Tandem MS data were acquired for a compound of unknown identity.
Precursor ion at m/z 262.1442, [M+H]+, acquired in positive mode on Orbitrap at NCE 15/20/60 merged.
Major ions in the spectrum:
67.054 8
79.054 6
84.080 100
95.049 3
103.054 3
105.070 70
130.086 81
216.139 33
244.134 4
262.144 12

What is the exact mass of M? 261.1365. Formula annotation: C15H19NO3. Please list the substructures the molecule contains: carboxylic acid; amide; benzene ring. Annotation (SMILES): Cc1cccc(CC(=O)NC2(C(=O)O)CCCC2)c1.
